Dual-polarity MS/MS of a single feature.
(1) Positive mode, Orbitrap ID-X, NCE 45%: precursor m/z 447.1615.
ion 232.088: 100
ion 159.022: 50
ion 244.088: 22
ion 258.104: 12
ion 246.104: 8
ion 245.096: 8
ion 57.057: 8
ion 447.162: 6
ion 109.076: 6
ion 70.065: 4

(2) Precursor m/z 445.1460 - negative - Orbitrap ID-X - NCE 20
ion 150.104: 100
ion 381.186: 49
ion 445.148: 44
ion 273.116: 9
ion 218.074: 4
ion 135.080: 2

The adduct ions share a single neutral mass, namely 446.1542 from 447.1615 as [M+H]+; 446.1533 from 445.1460 as [M-H]-.
What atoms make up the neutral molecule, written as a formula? C20H23FN6O3S. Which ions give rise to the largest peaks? from the [M-H]- precursor, 273.116 C14H14FN4O-; 218.074 C11H9FN3O-. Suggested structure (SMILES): COc1ccc(-c2ncnc(N3CC(N(C)S(=O)(=O)c4c(C)n[nH]c4C)C3)c2F)cc1.
